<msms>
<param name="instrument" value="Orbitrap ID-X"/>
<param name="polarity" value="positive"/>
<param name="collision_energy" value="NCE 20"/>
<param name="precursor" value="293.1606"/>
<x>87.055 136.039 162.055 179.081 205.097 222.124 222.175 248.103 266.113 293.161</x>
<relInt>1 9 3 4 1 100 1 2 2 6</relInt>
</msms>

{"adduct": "[M+H]+", "candidate_formulas": "C14H20N4O3 (-0.7 ppm), C13H24O7 (+3.8 ppm), C11H21FN4O4 (-4.7 ppm); 8 CHNOPSFCl formulas within 5 ppm", "formula": "C14H20N4O3", "fragments": "222.124 C11H16N3O2+, 179.081 C9H11N2O2+, 162.055 C9H8NO2+, 136.039 C7H6NO2+", "name": "N-ethyl-4-(1-methyl-2-oxo-1,2-dihydropyridine-4-carbonyl)piperazine-1-carboxamide", "smiles": "CCNC(=O)N1CCN(C(=O)c2ccn(C)c(=O)c2)CC1"}
